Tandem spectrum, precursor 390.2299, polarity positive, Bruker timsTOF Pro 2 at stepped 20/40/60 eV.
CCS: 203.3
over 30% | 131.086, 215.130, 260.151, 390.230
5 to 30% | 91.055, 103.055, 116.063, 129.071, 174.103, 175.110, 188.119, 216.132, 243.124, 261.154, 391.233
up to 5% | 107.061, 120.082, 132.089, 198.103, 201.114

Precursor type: [M+H]+. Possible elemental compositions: C19H35NO5S (-2.5 ppm), C23H27N5O (+2.7 ppm), C22H31NO5 (+6.2 ppm); 44 CHNOPSFCl formulas within 10 ppm. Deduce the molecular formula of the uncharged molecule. C23H27N5O. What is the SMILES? n1c(C)c(CC(=O)NC2(c3ccccc3)CCC2)c(C)n1-c1nc(C)cc(C)n1. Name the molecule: 2-[1-(4,6-dimethylpyrimidin-2-yl)-3,5-dimethyl-1H-pyrazol-4-yl]-N-(1-phenylcyclobutyl)acetamide.
